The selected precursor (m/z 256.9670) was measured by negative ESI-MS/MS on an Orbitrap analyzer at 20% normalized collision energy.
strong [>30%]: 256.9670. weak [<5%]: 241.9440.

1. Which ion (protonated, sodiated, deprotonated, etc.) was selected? [M-H]-
2. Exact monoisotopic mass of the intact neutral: 257.9752
3. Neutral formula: C7H7BrN4O2
4. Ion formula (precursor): C7H6BrN4O2-
5. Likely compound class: Purines and purine derivatives
6. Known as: 8-Bromotheophylline
7. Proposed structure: [nH]1c(Br)nc2c1c(=O)n(C)c(=O)n2C
